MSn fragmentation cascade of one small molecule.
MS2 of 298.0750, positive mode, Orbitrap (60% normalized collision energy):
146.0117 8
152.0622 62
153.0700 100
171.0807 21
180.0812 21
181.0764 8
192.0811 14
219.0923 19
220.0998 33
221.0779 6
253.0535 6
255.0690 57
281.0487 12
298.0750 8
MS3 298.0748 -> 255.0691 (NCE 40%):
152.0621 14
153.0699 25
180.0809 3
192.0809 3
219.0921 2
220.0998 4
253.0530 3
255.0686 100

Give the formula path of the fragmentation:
C16H13ClN3O+ -(CHNO)-> C15H12ClN2+
{"adduct": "[M+H]+", "formula": "C16H12ClN3O", "smiles": "Nc1nc(=O)n(-c2cccc(-c3ccccc3)c2)cc1Cl"}
